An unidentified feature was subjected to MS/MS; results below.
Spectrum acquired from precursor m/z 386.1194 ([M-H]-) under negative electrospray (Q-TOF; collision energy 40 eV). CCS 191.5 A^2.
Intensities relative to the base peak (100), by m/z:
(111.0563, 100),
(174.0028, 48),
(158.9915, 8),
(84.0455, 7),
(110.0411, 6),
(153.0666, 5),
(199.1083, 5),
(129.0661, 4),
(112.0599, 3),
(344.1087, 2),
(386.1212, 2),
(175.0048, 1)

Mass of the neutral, [M-H]- basis: 386.1194 + 1.0073 = 387.1267 Da
Elemental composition C16H22FN3O5S (+0.7 ppm, RDBE 7), picked from 126 formulas within 10 ppm.
Identify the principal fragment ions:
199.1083 C9H15N2O3-, loss of C7H6FNO2S
174.0028 C6H5FNO2S-, loss of C10H16N2O3
153.0666 C7H9N2O2-, loss of C9H12FNO3S
111.0563 C5H7N2O-, loss of C11H14FNO4S
84.0455 C4H6NO-, loss of C12H15FN2O4S
So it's CCOC(=O)N1CCN(C(=O)CCNS(=O)(=O)c2ccc(F)cc2)CC1, which fits C16H22FN3O5S.
